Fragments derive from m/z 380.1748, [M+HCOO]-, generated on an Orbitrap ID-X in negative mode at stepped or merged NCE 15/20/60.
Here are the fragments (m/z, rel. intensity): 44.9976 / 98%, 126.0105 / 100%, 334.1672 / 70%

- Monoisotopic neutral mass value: 335.1764
- Elemental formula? C18H26ClN3O
- Can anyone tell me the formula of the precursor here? C19H27ClN3O3-
- What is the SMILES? O=C(NCC1CCN(C2CCCC2)CC1)Nc1ccccc1Cl
